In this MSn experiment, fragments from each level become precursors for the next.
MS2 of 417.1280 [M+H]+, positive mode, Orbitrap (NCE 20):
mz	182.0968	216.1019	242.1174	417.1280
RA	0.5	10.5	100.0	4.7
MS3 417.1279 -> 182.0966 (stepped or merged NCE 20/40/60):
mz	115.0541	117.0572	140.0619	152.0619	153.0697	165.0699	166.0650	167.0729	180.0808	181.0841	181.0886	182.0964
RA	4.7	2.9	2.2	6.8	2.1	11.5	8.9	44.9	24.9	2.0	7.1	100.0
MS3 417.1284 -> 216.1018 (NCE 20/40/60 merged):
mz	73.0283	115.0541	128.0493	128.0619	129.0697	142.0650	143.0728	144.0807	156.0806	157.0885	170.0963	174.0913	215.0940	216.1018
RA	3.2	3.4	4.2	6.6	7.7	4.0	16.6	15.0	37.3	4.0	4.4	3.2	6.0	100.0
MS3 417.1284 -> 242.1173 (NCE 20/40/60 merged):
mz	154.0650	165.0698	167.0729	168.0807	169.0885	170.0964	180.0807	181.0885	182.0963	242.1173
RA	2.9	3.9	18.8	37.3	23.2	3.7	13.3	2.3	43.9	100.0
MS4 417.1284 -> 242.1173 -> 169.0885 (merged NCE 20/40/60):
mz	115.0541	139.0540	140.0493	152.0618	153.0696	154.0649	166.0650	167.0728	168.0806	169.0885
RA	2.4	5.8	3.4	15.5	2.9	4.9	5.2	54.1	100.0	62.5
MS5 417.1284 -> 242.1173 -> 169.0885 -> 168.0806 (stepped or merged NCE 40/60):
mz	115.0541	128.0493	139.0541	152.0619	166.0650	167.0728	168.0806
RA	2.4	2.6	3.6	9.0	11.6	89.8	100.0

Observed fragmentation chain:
C21H22FN2O4S+ -(C8H10FNO4S)-> C13H12N+
C21H22FN2O4S+ -(C8H8FNO2S)-> C13H14NO2+
C21H22FN2O4S+ -(C6H6FNO2S)-> C15H16NO2+ -(C3H5O2)-> C12H11N+ -(H)-> C12H10N+
{"formula": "C21H21FN2O4S", "name": "Ramatroban", "smiles": "O=C(O)CCn1c2c(c3ccccc31)CC(NS(=O)(=O)c1ccc(F)cc1)CC2"}
